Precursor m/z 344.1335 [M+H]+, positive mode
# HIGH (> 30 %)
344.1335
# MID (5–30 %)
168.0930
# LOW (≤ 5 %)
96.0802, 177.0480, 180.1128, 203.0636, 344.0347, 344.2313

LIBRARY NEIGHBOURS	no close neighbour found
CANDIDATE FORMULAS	C17H18FN5S (-1.4 ppm), C11H18ClN9O2 (-2.8 ppm), C8H18F5N5O4 (-4.9 ppm); 29 CHNOPSFCl formulas within 5 ppm
FORMULA	C17H18FN5S
RDBE	11
GROUPS	benzene ring; piperazine; thiazole; pyrimidine; aryl fluoride
SMILES	Cc1nc(C)c(F)c(N2CCN(c3nc4ccccc4s3)CC2)n1
NAME	2-[4-(5-fluoro-2,6-dimethylpyrimidin-4-yl)piperazin-1-yl]-1,3-benzothiazole
INSTRUMENT	Orbitrap ID-X
COLLISION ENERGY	NCE 20
